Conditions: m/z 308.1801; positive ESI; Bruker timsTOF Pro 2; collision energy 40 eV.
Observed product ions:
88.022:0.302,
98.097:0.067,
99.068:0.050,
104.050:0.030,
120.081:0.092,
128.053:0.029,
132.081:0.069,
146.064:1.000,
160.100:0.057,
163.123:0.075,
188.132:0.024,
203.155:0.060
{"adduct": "[M+H]+", "formula": "C16H25N3OS", "smiles": "CSCC(=O)NC(C)CN1CCN(c2ccccc2)CC1"}
